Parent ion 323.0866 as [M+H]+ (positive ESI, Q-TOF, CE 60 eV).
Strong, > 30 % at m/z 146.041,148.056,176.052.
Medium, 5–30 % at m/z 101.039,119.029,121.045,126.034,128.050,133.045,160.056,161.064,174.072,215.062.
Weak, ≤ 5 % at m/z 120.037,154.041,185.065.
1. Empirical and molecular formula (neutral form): C15H15FN2O3S
2. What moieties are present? amide, benzene ring, pyridine, aryl fluoride
3. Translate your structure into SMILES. CC1CN(C(=O)c2cnc3ccc(F)cc3c2)CCS1(=O)=O
